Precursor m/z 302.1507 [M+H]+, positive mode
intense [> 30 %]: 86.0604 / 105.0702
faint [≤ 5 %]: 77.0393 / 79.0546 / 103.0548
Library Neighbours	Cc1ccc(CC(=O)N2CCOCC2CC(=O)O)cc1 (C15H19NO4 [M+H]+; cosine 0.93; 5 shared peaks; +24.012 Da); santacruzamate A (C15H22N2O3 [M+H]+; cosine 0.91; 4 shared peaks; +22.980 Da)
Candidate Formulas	C8H21ClFN7O2 (+1.6 ppm), C16H19N3O3 (+2.6 ppm), C10H21F2N3O5 (-5.0 ppm), C16H22ClF2N (+8.4 ppm), C11H17F2N7O (-9.4 ppm); 30 CHNOPSFCl formulas within 10 ppm
Formula	C16H19N3O3
Rdbe	9
Smiles	N1(C(=O)Cc2cccc(C)c2)CCOCC1c1nc(C)no1
Instrument	Bruker timsTOF Pro 2
Collision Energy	40 eV
Ccs	172.2
